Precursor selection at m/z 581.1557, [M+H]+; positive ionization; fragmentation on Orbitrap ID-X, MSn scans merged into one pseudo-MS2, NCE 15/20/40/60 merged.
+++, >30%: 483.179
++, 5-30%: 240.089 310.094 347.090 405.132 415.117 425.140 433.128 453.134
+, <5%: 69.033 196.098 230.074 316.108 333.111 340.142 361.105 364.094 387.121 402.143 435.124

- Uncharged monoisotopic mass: 580.1483
- What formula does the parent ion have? C23H27FN6O9P+
- Assign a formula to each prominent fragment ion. 483.179 C23H24FN6O5+; 333.111 C14H14FN6O3+; 69.033 C4H5O+
- Any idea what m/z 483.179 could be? C23H24FN6O5+
- Loss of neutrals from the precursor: H3O4P (phosphoric acid) to 483.179
- Neutral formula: C23H26FN6O9P
- How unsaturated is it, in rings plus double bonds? 14
- What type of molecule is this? Aniline and substituted anilines
- What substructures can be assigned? lactam; methoxy; aniline nitrogen; phosphate; benzene ring; pyridine; pyrimidine
- Elucidated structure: COc1cc(Nc2ncc(F)c(Nc3ccc4c(n3)N(COP(=O)(O)O)C(=O)C(C)(C)O4)n2)cc(OC)c1OC
- Identified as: Fostamatinib
